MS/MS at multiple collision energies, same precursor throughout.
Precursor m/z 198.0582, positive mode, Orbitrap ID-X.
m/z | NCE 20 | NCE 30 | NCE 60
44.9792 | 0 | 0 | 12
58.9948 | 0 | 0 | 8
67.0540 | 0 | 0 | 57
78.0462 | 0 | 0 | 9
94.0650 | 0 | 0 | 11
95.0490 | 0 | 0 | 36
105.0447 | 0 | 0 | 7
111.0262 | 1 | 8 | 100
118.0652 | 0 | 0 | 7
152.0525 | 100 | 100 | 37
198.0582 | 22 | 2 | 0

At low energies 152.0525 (C8H10NS+) dominates the spectrum; 111.0262 (C6H7S+) does so at high energies.
1. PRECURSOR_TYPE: [M+H]+
2. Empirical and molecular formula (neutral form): C9H11NO2S
3. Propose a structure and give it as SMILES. c12sc(C)nc1C(C(=O)O)CCC2
